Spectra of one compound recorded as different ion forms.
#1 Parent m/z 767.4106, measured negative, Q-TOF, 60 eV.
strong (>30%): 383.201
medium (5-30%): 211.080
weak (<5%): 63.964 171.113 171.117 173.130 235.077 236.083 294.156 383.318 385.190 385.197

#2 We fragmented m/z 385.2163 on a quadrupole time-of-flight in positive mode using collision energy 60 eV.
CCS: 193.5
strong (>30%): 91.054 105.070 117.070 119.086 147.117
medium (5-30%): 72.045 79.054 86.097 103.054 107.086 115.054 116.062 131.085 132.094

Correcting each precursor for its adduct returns 384.2089 from 767.4106 as [2M-H]-, 384.2090 from 385.2163 as [M+H]+.
{"formula": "C19H32N2O4S", "fragments": "from the [M+H]+ precursor, 147.117 C11H15+; 132.094 C10H12+; 131.085 C10H11+; 86.097 C5H12N+; 72.045 C3H6NO+", "smiles": "Cc1c(C)c(C)c(S(=O)(=O)NC(CC(C)C)C(=O)NCCO)c(C)c1C"}
